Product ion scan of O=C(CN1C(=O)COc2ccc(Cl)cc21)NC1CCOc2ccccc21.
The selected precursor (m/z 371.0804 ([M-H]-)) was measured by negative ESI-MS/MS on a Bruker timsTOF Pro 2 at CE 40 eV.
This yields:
93.0345 326
118.0300 238
120.0458 827
148.0763 125
150.0115 428
151.9912 691
154.0065 496
166.0053 116
168.0224 777
182.0016 999
196.0174 120
CCS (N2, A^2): 180.9
